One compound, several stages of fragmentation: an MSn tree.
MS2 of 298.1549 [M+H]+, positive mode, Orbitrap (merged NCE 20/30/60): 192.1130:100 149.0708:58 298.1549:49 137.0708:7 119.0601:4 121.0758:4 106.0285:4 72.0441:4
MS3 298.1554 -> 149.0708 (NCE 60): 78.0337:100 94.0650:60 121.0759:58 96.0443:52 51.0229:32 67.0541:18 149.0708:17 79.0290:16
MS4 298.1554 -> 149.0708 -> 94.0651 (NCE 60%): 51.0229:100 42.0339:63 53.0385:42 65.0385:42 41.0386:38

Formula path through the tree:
C17H20N3O2+ -(C9H11NO)-> C8H9N2O+ -(C2HNO)-> C6H8N+
1. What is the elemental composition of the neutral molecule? C17H19N3O2
2. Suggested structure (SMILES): CN(C)C(=O)c1ccc(N2CCOc3ccccc3C2)nc1
